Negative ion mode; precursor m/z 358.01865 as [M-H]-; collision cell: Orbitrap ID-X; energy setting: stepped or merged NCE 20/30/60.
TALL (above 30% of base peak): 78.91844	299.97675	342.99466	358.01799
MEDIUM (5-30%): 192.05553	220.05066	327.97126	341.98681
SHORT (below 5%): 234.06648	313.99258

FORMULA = C16H14BrN3O2
SMILES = COc1cc2ncnc(Nc3cccc(Br)c3)c2cc1OC
